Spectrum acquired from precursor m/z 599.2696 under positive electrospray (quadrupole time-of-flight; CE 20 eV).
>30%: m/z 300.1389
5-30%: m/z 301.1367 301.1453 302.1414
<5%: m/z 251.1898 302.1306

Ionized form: [2M+H]+
Neutral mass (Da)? 299.1304
Empirical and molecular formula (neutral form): C13H21N3O3S
